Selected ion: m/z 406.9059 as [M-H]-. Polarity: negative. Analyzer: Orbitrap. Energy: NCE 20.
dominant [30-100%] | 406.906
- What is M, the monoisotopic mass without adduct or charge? 407.9134
- Neutral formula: C12H9ClN2O4S4
